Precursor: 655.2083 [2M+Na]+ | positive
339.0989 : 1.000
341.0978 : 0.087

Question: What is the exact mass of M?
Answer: 316.1093
Question: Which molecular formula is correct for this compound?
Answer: C13H20N2O5S
Question: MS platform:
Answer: Bruker timsTOF Pro 2
Question: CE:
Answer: stepped 20/40/60 eV
Question: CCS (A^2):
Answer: 239.0
